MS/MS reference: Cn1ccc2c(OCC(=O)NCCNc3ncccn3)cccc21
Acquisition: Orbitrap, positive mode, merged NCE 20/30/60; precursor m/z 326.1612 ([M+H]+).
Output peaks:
120.0554 23 C6H6N3+
122.0711 83 C6H8N3+
146.0599 34 C9H8NO+
147.0676 21
160.0756 41 C10H10NO+
231.1128 28 C13H15N2O2+
308.1504 100 C17H18N5O+
326.1606 51 C17H20N5O2+
